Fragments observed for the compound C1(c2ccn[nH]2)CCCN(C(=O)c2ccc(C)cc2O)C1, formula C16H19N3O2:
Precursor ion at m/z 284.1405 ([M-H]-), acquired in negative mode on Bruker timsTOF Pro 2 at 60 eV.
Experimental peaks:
strong (>30%): 81.047 [C4H5N2-] 107.050 [C7H7O-] 132.046 [C8H6NO-] 150.103 [C8H12N3-]
medium (5-30%): 93.047 [C5H5N2-] 105.035 [C7H5O-] 106.042 [C5H4N3-] 106.054 [C6H6N2-] 107.062 [C6H7N2-] 121.078 [C7H9N2-] 148.088 [C8H10N3-]
weak (<5%): 80.037 [C4H4N2-] 119.061 [C7H7N2-]
CCS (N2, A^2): 168.2
